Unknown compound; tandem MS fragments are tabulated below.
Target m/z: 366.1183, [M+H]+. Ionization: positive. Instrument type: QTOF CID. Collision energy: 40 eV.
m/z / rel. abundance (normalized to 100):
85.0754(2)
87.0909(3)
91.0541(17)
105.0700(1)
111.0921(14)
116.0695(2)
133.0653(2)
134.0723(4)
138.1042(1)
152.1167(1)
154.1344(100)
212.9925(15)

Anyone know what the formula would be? C17H24BrN3O
Structure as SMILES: CC(CO)(c1ccc(Br)cc1)N1CCN(CCCC#N)CC1
